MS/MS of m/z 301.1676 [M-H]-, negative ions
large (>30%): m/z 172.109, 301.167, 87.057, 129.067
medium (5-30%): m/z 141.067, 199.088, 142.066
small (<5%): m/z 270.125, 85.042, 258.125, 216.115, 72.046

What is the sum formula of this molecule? C16H22N4O2
Product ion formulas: 172.109 C7H14N3O2-; 129.067 C5H9N2O2-; 87.057 C3H7N2O-
Can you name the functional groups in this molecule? amide; secondary amine; benzene ring; indole
Best-matching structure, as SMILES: CNCCC(=O)NC(Cc1c[nH]c2ccccc12)C(=O)NC
Which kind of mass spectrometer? Bruker timsTOF Pro 2
CE: stepped 20/40/60 eV
Collision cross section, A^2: 169.9
